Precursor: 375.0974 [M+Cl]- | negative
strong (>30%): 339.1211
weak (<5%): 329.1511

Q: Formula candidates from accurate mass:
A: C13H20ClF3N4O (+0.7 ppm), C16H16N6O3 (-1.1 ppm), C11H17ClN10O (+1.4 ppm), C15H26ClFO3S (+1.4 ppm), C14H25ClO7 (-2.6 ppm); 35 CHNOPSFCl formulas within 5 ppm
Q: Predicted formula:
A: C16H16N6O3
Q: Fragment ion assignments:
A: 339.1211 C16H15N6O3-
Q: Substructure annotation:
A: amide; methoxy; benzene ring; pyrazole
Q: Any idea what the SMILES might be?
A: COc1cccc(-c2cc(C(=O)Nc3cnn(CC(N)=O)c3)[nH]n2)c1
Q: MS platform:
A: Orbitrap ID-X
Q: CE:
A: NCE 20%
